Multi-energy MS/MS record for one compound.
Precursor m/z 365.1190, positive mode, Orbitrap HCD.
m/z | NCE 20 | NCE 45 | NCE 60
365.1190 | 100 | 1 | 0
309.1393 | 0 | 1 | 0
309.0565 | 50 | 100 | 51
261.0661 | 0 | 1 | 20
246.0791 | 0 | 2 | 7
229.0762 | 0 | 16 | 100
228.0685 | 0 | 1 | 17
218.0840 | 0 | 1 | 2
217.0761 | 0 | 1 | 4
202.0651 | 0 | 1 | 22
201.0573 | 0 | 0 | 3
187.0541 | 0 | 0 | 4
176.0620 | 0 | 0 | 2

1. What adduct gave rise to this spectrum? [M+H]+
2. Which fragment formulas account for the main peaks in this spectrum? 309.0565 C11H10FN6O2S+; 228.0685 C11H7FN5+
3. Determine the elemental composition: C15H17FN6O2S
4. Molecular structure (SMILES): CC(C)(C)NS(=O)(=O)c1cncc(-c2cc(F)c3nc(N)nn3c2)c1
